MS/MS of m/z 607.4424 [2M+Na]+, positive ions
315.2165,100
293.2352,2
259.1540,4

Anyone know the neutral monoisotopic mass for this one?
292.2263
From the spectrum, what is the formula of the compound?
C16H28N4O
What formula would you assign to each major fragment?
315.2165 C16H28N4NaO+, 259.1540 C12H20N4NaO+
Which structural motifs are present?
amide
Structure, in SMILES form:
CC1(CNC(=O)c2ncn(C(C)(C)C)n2)CCCCCC1
Any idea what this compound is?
1-tert-butyl-N-[(1-methylcycloheptyl)methyl]-1H-1,2,4-triazole-3-carboxamide
Instrument:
Bruker timsTOF Pro 2
CE:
40 eV
CCS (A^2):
271.6
